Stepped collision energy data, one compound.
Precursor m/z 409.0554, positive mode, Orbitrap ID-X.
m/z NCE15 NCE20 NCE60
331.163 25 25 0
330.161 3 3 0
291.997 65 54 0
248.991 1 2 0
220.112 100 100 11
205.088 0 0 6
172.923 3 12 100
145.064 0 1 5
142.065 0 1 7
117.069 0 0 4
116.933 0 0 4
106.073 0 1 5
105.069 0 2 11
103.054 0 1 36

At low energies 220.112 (C16H14N+) dominates the spectrum; 172.923 (C5H2BrO2+) does so at high energies.
Adduct: [M+H]+. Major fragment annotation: 291.997 C13H11BrNO2+; 220.112 C16H14N+; 172.923 C5H2BrO2+; 105.069 C8H9+; 103.054 C8H7+. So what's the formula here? C21H17BrN2O2. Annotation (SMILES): c1cccc2c(C(CNC(=O)c3ccc(Br)o3)c3ccccc3)c[nH]c12.
